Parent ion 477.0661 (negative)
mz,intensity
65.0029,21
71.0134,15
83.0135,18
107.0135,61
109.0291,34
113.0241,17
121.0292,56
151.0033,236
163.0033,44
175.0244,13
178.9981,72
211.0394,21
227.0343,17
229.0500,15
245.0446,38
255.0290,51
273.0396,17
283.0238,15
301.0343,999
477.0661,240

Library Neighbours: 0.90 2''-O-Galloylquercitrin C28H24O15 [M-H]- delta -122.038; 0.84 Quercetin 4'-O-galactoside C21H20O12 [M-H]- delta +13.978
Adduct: [M-H]-
Candidate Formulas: C16H18F4O12 (-0.1 ppm), C20H13F3N4O7 (-0.5 ppm), C21H18O13 (-2.9 ppm), C17H29Cl2O7PS (-3.1 ppm), C27H15N2O5P (+3.2 ppm); 251 CHNOPSFCl formulas within 5 ppm
Formula: C21H18O13
Diagnostic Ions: 151.0033 = flavonoid A-ring RDA ion (1,3A-)
Class: Flavonoids / Flavonoid glycosides
Smiles: O=C(O)C1OC(Oc2c(-c3ccc(O)c(O)c3)oc3cc(O)cc(O)c3c2=O)C(O)C(O)C1O
Name: quercetin 3-O-glucuronide
Reported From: Vitis vinifera, Betula pendula and others
Instrument: Orbitrap ID-X
Collision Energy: stepped or merged NCE 20/30/60
